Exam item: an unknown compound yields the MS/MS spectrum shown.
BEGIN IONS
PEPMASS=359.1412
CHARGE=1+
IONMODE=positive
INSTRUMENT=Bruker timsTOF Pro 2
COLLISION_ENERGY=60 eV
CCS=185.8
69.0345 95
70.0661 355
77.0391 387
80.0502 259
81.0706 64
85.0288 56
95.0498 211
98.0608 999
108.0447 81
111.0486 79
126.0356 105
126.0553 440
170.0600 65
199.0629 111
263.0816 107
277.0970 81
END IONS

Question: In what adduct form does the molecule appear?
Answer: [M+H]+
Question: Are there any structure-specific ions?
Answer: 77.0391 = phenyl
Question: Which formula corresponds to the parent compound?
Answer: C19H19FN2O4
Question: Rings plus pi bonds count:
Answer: 11
Question: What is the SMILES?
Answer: COc1ccccc1Oc1ccc(NC(=O)C2CCNC(=O)C2)cc1F
Question: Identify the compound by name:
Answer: N-[3-fluoro-4-(2-methoxyphenoxy)phenyl]-2-oxopiperidine-4-carboxamide
